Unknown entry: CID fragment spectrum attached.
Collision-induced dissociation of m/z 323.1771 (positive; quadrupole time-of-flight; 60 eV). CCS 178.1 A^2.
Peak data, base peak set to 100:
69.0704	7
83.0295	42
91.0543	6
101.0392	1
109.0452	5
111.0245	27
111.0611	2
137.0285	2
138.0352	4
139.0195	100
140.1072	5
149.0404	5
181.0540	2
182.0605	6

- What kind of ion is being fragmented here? [M+H]+
- Formula, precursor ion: C17H24FN2O3+
- Note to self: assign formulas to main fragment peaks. 139.0195 C7H4FO2+, 111.0245 C6H4FO+, 91.0543 C7H7+, 83.0295 C5H4F+, 69.0704 C5H9+
- Substructure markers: 109.0452 = fluorobenzyl
- Which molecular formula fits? C17H23FN2O3
- Give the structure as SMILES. CCOc1c(F)cccc1C(=O)NCCNC(=O)C1CCCC1
